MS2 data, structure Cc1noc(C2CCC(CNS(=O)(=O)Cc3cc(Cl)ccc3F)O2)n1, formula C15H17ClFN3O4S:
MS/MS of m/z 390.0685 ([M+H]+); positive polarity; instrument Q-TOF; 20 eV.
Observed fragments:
# s (>30%)
143.006 [C7H5ClF+],326.106,390.069 [C15H18ClFN3O4S+]
# m (5-30%)
167.081 [C8H11N2O2+],230.059,242.074
# w (<5%)
100.076 [C5H10NO+],165.067,182.093 [C8H12N3O2+]
CCS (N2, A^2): 180.2
